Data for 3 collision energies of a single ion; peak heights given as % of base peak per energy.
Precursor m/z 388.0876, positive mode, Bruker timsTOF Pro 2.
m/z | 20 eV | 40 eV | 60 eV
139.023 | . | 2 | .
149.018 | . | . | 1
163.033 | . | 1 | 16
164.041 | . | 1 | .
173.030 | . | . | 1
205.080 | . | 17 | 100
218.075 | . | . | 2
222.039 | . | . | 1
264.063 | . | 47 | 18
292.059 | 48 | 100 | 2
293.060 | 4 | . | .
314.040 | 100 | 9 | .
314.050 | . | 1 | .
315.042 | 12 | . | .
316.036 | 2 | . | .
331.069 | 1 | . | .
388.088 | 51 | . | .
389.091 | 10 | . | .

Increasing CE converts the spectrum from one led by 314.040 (C13H13N3NaOS2+) to one led by 205.080 (C11H13N2S+).
ADDUCT	[M+Na]+
FRAGMENTS	314.040 C13H13N3NaOS2+, 292.059 C13H14N3OS2+, 264.063 C12H14N3S2+, 205.080 C11H13N2S+
FORMULA	C15H19N5O2S2
SMILES	CNC(=O)NC(=O)CSc1nc(N)c2c3c(sc2n1)CC(C)CC3
